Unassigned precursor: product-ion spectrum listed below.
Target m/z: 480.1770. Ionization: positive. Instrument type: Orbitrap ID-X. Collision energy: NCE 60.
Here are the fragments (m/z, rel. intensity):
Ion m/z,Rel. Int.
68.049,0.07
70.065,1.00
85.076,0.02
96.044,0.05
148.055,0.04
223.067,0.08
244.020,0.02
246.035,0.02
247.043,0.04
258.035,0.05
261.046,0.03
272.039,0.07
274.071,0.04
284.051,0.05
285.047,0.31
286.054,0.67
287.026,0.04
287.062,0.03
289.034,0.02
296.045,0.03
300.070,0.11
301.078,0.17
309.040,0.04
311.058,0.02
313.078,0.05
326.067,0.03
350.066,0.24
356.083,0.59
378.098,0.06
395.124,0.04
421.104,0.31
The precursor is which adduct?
[M+H]+
Empirical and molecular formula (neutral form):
C23H25ClF3N5O
Translate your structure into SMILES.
c1c(F)ccc2c1NC(=NC1CCN(C(=O)NC(C)C)C1)c1cc(Cl)ccc1N2CC(F)F
Which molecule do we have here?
NVS-PAK1-1
